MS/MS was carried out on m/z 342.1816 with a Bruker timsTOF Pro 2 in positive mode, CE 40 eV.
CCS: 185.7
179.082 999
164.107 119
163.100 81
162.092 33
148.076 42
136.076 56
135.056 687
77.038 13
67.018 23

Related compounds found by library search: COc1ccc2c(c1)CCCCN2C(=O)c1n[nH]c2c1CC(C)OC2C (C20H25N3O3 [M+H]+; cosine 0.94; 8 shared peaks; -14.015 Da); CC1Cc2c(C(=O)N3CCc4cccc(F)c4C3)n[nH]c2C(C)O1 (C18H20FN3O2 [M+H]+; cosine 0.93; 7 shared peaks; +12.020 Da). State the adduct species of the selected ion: [M+H]+. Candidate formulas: C19H23N3O3 (+1.1 ppm), C9H21F6N7 (-5.7 ppm), C11H28ClN7OS (-6.3 ppm), C19H26ClF2N (+6.3 ppm); 42 CHNOPSFCl formulas within 10 ppm. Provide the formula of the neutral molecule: C19H23N3O3. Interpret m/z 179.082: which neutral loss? C10H13NO. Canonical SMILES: CC1Cc2c(C(=O)N3CCCc4cc(OC)ccc43)n[nH]c2C(C)O1.
